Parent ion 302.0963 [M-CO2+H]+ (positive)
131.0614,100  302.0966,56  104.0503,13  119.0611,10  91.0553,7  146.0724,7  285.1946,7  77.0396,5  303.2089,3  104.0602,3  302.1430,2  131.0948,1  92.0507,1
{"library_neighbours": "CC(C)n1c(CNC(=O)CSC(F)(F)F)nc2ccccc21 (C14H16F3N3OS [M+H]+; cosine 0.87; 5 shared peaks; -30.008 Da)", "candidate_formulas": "C24H11NO2 (-0.4 ppm), C15H13FN5O2P (-0.7 ppm), C16H15N3O4S (+1.5 ppm), C14H17F2N3OS2 (+2.2 ppm), C10H15ClF3N5O3 (-7.8 ppm); 90 CHNOPSFCl formulas within 10 ppm", "formula": "C16H15N3O4S", "fragments": "146.0724 C8H8N3+; 131.0614 C8H7N2+; 119.0611 C7H7N2+; 91.0553 C7H7+; 77.0396 C6H5+", "smiles": "Cc1ccc(S(=O)(=O)NCc2nc3cc(C(=O)O)ccc3[nH]2)cc1", "instrument": "Bruker timsTOF Pro 2", "collision_energy": "20/40/60 eV combined", "ccs": "171.3"}
